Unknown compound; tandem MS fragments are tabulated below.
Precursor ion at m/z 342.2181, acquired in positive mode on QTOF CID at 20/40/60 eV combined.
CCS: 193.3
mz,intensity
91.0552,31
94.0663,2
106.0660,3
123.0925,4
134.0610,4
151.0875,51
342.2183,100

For [M+H]+ the neutral molecule weighs 342.2181 - 1.0073 = 341.2108.
We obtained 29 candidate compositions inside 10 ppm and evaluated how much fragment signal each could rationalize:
C20H27N3O2 +1.5 ppm, 98%
C17H28FN3O3 -1.9 ppm, 98%
C13H24FN9O +6.0 ppm, 98%
C17H31N3O2S -8.4 ppm, 98%
Tie-break: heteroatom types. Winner C20H27N3O2 (+1.5 ppm, RDBE 9); runner-up C17H28FN3O3 needs more element kinds.
Interpretation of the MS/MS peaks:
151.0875 C8H11N2O+, loss of C12H17NO
134.0610 C8H8NO+, loss of C12H20N2O
123.0925 C7H11N2+, loss of C13H17NO2
91.0552 C7H7+, loss of C13H21N3O2; benzyl/tropylium
Fragment-to-structure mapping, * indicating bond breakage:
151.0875 *c1cc(C2CCNCC2)no1
134.0610 *C(=O)N(*)Cc1ccccc1
91.0552 *Cc1ccccc1
Thus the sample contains N-benzyl-N-(2-methylpropyl)-3-(piperidin-4-yl)-1,2-oxazole-5-carboxamide (C20H27N3O2), drawn as CC(C)CN(Cc1ccccc1)C(=O)c1cc(C2CCNCC2)no1.
